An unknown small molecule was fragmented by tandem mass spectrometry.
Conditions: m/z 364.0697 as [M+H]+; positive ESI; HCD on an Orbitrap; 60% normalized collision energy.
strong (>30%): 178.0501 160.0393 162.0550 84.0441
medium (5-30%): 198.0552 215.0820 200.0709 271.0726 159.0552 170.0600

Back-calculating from [M+H]+, 364.0697 - 1.0073 yields a neutral mass of 363.0624 Da.
Accurate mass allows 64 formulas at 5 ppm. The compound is C16H14ClN3O5 (+0.6 ppm, 11 rings plus double bonds).
Fragment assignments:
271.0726 C14H11N2O4+, loss of C2H4ClNO
215.0820 C12H11N2O2+, loss of C4H4ClNO3
200.0709 C12H10NO2+, loss of C4H5ClN2O3
198.0552 C12H8NO2+, loss of C4H7ClN2O3
170.0600 C11H8NO+, loss of C5H7ClN2O4
162.0550 C9H8NO2+, loss of C7H7ClN2O3
160.0393 C9H6NO2+, loss of C7H9ClN2O3
159.0552 C9H7N2O+, loss of C7H8ClNO4
84.0441 C4H6NO+, loss of C12H9ClN2O4
Fragment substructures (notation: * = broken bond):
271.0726 *Cc1cccc2c1C(=O)N(C1CCC(=O)NC1=O)C2=O
162.0550 *Cc1cccc2c1C(=O)N(*)C2=O
160.0393 *Cc1cccc2c1C(=O)N(*)C2=O
This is TNF-alpha-IN-1 (C16H14ClN3O5): C1CC(=O)NC(=O)C1N1C(=O)c2cccc(CNC(=O)CCl)c2C1=O
